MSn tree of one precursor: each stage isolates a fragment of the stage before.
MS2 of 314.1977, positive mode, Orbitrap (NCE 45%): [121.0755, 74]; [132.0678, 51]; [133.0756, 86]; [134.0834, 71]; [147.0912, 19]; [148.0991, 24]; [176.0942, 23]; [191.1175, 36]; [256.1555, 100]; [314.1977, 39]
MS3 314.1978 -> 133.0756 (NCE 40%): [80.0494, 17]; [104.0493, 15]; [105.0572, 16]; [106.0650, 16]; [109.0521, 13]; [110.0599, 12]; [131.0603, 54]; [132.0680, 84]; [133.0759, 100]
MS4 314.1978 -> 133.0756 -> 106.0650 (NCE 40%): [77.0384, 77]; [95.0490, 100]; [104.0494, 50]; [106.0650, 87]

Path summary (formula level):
C17H24N5O+ -(C9H15N3O)-> C8H9N2+ -(CHN)-> C7H8N+
What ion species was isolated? [M+H]+
What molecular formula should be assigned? C17H23N5O
Structure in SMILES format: c1(CNc2ncc(C)c(C)n2)ccnc(N2CCOC(C)C2)c1
